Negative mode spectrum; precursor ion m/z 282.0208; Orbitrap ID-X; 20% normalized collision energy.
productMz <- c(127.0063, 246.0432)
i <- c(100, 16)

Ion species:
[M+Cl]-
Candidate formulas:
C5H9F4N5S (-0.3 ppm), C12H10ClN3O (+0.6 ppm), C7H7F2N5O3 (-1.2 ppm); 11 CHNOPSFCl formulas within 5 ppm
Determine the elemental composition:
C12H10ClN3O
Assign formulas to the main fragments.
246.0432 C12H9ClN3O-; 127.0063 C5H4ClN2-
Losses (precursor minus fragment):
ClH (hydrogen chloride) to 246.0432
Assign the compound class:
Organoheterocyclic compounds > Pyridines and derivatives > Halopyridines
Substructure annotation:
urea, benzene ring, pyridine, aryl chloride
Inferred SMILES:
O=C(Nc1ccccc1)Nc1ccnc(Cl)c1
What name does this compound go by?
Forchlorfenuron
